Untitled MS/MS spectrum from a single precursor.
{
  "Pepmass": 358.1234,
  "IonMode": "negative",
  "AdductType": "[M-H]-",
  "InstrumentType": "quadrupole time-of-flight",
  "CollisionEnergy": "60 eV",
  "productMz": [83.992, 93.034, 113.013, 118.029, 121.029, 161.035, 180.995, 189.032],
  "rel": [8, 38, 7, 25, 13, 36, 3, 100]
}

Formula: C18H21N3O3S
Smiles: CC1CCN(Cc2csc(NC(=O)c3ccc4c(c3)OCO4)n2)CC1
